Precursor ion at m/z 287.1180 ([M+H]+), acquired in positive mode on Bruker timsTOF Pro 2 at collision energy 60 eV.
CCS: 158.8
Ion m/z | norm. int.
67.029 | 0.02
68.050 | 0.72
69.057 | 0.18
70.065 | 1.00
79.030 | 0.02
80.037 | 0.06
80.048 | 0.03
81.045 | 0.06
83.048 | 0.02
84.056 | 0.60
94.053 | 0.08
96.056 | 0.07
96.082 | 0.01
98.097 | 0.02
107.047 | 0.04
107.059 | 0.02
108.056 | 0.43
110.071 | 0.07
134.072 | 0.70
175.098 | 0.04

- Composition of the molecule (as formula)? C11H18N4O3S
- Any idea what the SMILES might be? CCS(=O)(=O)N1CCC(n2ccc(NC(C)=O)n2)C1
- Title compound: N-{1-[1-(ethanesulfonyl)pyrrolidin-3-yl]-1H-pyrazol-3-yl}acetamide
